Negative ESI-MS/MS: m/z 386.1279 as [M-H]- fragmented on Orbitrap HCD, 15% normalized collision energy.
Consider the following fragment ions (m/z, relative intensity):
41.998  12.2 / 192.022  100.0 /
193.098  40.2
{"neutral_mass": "387.1350", "candidate_formulas": "C20H22ClN3O3 (+0.5 ppm), C10H25N7O5S2 (-1.8 ppm), C13H19ClFN9O2 (+4.5 ppm), C12H19FN9O3P (+5.0 ppm); 53 CHNOPSFCl formulas within 5 ppm", "formula": "C20H22ClN3O3", "smiles": "O=C(NC1CC(=O)N(c2ccc(Cl)cc2)C1)N(CCO)Cc1ccccc1"}
